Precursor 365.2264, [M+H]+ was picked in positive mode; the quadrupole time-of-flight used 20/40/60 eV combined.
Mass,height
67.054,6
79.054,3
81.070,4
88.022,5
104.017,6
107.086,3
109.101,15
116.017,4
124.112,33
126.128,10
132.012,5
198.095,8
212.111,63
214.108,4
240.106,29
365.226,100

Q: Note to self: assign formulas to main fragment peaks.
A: 240.106 C12H18NO2S+; 212.111 C11H18NOS+; 198.095 C10H16NOS+; 126.128 C8H16N+; 124.112 C8H14N+; 109.101 C8H13+; 104.017 C3H6NOS+; 67.054 C5H7+
Q: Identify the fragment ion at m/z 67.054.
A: C5H7+
Q: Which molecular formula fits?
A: C20H32N2O2S
Q: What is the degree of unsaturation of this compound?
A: 6
Q: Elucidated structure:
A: O=C(CSCC(=O)N1CCC2CCCCC21)N1CCC2CCCCC21
